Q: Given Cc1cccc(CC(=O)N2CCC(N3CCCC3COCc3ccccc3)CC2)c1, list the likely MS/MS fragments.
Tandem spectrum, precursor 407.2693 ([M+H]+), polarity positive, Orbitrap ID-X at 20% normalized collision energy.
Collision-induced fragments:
peak_list:
  - mz: 407.2695
    intensity: 100
    label: "C26H35N2O2+"
  - mz: 299.2119
    intensity: 10
    label: "C19H27N2O+"
  - mz: 91.0539
    intensity: 5
    label: "C7H7+"
  - mz: 84.0805
    intensity: 5
    label: "C5H10N+"
  - mz: 204.1382
    intensity: 4
    label: "C13H18NO+"
